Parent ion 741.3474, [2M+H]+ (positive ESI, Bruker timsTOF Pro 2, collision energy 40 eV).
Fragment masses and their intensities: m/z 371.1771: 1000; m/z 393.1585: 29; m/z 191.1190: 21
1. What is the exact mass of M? 370.1693
2. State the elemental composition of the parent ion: C42H47F2N4O6+
3. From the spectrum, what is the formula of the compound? C21H23FN2O3
4. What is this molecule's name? 4-(4-fluorophenoxy)-N-[4-(pyrrolidine-1-carbonyl)phenyl]butanamide
5. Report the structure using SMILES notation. O=C(CCCOc1ccc(F)cc1)Nc1ccc(C(=O)N2CCCC2)cc1
